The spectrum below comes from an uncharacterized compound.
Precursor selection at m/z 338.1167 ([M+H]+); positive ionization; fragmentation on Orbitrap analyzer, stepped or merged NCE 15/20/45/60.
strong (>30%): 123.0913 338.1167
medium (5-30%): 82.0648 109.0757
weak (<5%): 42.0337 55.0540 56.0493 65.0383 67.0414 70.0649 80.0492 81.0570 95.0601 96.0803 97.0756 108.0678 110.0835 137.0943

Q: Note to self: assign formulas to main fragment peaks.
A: 137.0943 C7H11N3+, 123.0913 C7H11N2+, 110.0835 C6H10N2+, 109.0757 C6H9N2+, 42.0337 C2H4N+
Q: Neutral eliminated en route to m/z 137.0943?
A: C8H9O4S
Q: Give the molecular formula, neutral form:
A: C15H19N3O4S
Q: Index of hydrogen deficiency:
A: 8
Q: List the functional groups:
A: ester; methoxy; sulfonamide; benzene ring; pyrazole
Q: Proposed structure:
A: Cc1cc(CCNS(=O)(=O)c2ccc(C(=O)OC)cc2)nn1C
